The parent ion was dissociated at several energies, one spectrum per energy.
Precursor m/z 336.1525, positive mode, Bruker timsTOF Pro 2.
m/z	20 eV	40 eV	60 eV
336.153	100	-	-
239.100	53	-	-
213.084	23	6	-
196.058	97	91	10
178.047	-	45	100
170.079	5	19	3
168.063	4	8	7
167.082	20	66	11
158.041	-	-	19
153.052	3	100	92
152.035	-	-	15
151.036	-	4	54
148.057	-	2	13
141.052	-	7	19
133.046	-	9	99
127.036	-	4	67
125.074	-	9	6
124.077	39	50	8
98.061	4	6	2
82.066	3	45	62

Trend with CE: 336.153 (C17H20F2N3O2+) dominant early, 178.047 (C10H6F2N+) dominant late.
Adduct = [M+H]+
Fragments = 239.100 C12H13F2N2O+, 213.084 C10H11F2N2O+, 196.058 C10H8F2NO+, 178.047 C10H6F2N+, 170.079 C9H10F2N+, 167.082 C8H11N2O2+, 153.052 C9H7F2+, 151.036 C9H5F2+
Formula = C17H19F2N3O2
Smiles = C1c2cc(F)cc(F)c2CCN1C(=O)NC(C)c1c(C)noc1C
